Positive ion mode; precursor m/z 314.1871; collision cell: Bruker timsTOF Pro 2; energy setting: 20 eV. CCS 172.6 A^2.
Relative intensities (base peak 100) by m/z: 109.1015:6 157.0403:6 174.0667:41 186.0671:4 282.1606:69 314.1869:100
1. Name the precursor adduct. [M+H]+
2. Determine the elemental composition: C18H23N3O2
3. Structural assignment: c12cnccc1nccc2C(=O)NCCC1CCC(OC)CC1
